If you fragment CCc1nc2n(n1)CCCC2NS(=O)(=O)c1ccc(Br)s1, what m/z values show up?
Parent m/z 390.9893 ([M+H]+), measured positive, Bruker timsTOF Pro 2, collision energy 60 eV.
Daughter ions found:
abundant: m/z 150.1030 [C8H12N3+], 68.0496 [C4H6N+]
less abundant: m/z 160.9054 [C4H2BrS+], 148.9070, 122.0703 [C6H8N3+], 98.0714 [C4H8N3+], 95.0616 [C5H7N2+], 83.0604, 81.9879 [C4H2S+]
low abundance: m/z 165.1159, 122.0953, 116.9333, 110.0698 [C5H8N3+]
